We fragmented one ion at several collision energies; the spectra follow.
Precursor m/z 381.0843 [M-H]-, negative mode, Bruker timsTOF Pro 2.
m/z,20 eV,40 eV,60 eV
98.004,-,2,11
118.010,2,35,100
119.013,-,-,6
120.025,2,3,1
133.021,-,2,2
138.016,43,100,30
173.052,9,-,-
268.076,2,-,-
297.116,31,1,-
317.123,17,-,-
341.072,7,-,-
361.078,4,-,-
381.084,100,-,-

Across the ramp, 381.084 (C16H15F2N4O3S-) is the base peak at the low end and 118.010 (C7HFN-) at the high end.
Formula	C16H16F2N4O3S
Smiles	CCn1cc(C2OCCC2NS(=O)(=O)c2c(F)cc(C#N)cc2F)cn1
